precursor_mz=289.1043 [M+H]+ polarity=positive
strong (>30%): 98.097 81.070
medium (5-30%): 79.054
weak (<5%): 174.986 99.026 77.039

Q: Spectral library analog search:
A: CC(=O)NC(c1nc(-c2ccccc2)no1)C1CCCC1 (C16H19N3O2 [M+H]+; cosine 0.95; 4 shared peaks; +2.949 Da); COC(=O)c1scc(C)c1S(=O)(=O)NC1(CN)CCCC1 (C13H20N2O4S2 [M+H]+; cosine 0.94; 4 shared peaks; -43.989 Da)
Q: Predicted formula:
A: C12H20N2O2S2
Q: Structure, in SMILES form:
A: CCc1ccc(S(=O)(=O)NC2(CN)CCCC2)s1
Q: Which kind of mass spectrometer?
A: Bruker timsTOF Pro 2
Q: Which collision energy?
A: 40 eV
Q: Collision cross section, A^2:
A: 167.7
